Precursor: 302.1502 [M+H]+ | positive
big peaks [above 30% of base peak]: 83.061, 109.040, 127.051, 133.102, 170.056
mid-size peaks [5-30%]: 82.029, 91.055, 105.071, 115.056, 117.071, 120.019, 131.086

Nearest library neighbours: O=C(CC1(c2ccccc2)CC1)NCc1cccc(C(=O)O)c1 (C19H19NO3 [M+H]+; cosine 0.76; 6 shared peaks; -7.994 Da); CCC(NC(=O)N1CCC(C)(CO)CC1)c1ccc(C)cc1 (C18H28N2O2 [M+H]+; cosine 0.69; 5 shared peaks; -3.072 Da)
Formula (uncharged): C16H19N3O3
Do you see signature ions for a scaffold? 91.055 = benzyl/tropylium
Give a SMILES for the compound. N(C(=O)c1c(C(=O)O)cnn1C)C(C)c1cc(C)cc(C)c1
Instrument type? Bruker timsTOF Pro 2
Which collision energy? 40 eV
Collision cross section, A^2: 180.4
